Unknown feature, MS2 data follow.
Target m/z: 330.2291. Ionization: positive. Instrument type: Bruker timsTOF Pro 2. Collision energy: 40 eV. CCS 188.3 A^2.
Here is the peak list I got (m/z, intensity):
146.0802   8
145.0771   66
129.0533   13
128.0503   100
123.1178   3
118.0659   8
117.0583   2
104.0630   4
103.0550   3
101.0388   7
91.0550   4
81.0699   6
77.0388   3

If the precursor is [M+H]+, then M = 330.2291 - 1.0073 = 329.2218 Da.
10 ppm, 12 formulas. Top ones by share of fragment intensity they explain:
C18H27N5O +0.8 ppm, 91%
C15H28FN5O2 -2.7 ppm, 9%
C16H32N3O2P -4.2 ppm, 9%
C15H31N5OS -9.4 ppm, 9%
Assigned: C18H27N5O; ppm error +0.8; rings + double bonds 8.
Going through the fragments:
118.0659 C8H8N+, loss of C10H20N4O
104.0630 C8H8+, loss of C10H20N5O
101.0388 C8H5+, loss of C10H23N5O
91.0550 C7H7+, loss of C11H21N5O; benzyl/tropylium
81.0699 C6H9+, loss of C12H19N5O
77.0388 C6H5+, loss of C12H23N5O; phenyl
Spectrum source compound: CC(C)C1OCCCC1CNC(C)c1ccc(-n2cnnn2)cc1, C18H27N5O.
